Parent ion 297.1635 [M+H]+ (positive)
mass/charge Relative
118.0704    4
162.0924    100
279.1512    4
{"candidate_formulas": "C23H20 (-0.9 ppm), C15H24N2O2S (+1.3 ppm), C15H21FN2O3 (+8.8 ppm), C12H26Cl2N4 (+9.4 ppm); 23 CHNOPSFCl formulas within 10 ppm", "formula": "C15H24N2O2S", "fragments": "279.1512 C15H23N2OS+; 162.0924 C10H12NO+; 118.0704 C5H12NS+", "neutral_losses": "H2O (water) to 279.1512", "smiles": "CSC(CO)C(C)NC(=O)c1cc(C)n(C2CC2)c1C", "name": "1-cyclopropyl-N-[4-hydroxy-3-(methylsulfanyl)butan-2-yl]-2,5-dimethyl-1H-pyrrole-3-carboxamide", "instrument": "Bruker timsTOF Pro 2", "collision_energy": "20 eV", "ccs": "172.3"}
